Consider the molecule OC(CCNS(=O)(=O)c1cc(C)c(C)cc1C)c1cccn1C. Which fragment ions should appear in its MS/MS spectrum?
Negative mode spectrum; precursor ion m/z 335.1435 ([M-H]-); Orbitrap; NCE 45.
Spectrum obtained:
- Big peaks: 198.058
- Mid-size peaks: 122.060; 183.047
- Small peaks: 41.003; 43.018; 63.962; 254.084; 335.143
